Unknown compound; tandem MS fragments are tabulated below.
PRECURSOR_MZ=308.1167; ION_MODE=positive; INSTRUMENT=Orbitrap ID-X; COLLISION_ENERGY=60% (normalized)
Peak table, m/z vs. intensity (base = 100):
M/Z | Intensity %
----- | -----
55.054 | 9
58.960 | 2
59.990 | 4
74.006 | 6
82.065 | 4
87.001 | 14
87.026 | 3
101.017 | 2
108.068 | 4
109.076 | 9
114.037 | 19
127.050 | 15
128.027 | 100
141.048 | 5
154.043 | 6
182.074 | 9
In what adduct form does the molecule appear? [M+H]+. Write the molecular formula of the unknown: C13H17N5O2S. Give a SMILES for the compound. COc1cnc(OC2CCN(c3nc(C)ns3)CC2)nc1.
